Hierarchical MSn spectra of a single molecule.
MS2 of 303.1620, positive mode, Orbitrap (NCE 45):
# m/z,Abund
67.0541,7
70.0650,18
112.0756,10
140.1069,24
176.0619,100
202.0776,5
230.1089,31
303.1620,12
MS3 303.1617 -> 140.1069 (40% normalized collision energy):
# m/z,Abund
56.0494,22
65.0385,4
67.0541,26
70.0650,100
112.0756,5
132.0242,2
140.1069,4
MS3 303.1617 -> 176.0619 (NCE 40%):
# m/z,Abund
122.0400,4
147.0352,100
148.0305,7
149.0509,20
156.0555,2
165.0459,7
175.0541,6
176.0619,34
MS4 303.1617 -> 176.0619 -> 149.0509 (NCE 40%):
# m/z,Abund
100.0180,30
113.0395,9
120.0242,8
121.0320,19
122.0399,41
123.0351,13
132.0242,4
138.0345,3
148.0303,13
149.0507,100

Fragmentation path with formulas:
C16H20FN4O+ -(C8H6FN3)-> C8H14NO+
C16H20FN4O+ -(C7H13NO)-> C9H7FN3+ -(CHN)-> C8H6FN2+
ADDUCT: [M+H]+
FORMULA: C16H19FN4O
SMILES: CC(=O)N(C)C1CCN(c2ncnc3cc(F)ccc23)CC1
